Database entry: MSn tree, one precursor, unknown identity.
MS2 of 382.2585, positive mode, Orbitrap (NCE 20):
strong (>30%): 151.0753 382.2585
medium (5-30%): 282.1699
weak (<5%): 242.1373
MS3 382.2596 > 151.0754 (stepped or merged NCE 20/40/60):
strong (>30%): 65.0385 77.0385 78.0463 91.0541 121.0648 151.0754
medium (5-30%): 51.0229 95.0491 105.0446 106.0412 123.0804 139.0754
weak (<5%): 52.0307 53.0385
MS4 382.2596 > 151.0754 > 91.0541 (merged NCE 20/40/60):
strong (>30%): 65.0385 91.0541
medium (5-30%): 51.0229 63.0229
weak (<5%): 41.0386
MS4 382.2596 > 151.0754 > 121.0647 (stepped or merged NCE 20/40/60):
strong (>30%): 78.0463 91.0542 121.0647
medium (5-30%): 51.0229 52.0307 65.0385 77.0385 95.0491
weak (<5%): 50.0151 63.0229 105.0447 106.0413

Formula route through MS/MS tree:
C21H36NO5+ -(C12H25NO3)-> C9H11O2+ -(C2H4O2)-> C7H7+
C21H36NO5+ -(C12H25NO3)-> C9H11O2+ -(CH2O)-> C8H9O+
1. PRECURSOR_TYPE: [M+H]+
2. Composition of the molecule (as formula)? C21H35NO5
3. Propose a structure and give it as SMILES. COc1ccc(OC)c(COCC(O)CN2C(C)(C)CC(O)CC2(C)C)c1
